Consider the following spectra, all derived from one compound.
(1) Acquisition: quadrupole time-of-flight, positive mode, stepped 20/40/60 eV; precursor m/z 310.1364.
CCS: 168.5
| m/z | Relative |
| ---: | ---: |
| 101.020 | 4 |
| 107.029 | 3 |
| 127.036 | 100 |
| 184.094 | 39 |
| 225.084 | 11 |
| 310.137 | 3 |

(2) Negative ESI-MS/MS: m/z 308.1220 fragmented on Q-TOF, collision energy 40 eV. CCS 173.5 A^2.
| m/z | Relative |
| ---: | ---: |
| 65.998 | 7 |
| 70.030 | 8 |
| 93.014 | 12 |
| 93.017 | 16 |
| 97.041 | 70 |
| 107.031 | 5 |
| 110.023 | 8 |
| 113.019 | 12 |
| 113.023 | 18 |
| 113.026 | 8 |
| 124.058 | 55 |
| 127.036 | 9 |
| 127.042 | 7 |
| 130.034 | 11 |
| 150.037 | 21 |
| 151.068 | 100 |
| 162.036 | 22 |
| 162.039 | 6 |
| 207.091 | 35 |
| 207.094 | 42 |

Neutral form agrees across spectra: 309.1291 from 310.1364 as [M+H]+; 309.1293 from 308.1220 as [M-H]-.
Question: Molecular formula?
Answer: C15H17F2N3O2
Question: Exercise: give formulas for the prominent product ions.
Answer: from the [M-H]- precursor, 207.094 C11H12FN2O-; 127.036 C7H5F2-; 113.019 C6H3F2-; 93.014 C6H2F-; 70.030 C3H4NO-
Question: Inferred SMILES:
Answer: c1c(F)ccc(CN(C)C(C)C(=O)Nc2cc(C)no2)c1F
